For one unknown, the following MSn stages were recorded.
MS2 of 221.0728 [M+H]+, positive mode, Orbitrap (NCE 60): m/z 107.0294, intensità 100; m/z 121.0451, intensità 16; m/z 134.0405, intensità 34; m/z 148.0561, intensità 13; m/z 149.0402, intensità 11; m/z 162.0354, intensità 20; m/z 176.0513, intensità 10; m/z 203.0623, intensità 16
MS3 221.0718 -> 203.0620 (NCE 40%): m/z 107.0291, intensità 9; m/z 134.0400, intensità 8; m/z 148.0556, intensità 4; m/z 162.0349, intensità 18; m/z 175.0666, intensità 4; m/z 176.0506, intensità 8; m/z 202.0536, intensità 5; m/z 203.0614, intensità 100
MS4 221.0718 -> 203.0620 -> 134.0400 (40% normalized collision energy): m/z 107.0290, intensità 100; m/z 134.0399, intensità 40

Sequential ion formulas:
C11H10FN2O2+ -(H2O)-> C11H8FN2O+
Q: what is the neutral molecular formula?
C11H9FN2O2
Assigned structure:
Cn1cncc1-c1cc(F)ccc1C(=O)O
